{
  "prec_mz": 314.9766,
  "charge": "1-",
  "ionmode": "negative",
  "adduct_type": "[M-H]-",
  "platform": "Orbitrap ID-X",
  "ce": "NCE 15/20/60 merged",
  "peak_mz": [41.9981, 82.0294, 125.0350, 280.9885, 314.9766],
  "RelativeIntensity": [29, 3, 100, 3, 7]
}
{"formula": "C12H10Cl2N2O2S", "smiles": "O=c1cc(CSCc2ccc(Cl)c(Cl)c2)[nH]c(=O)[nH]1"}
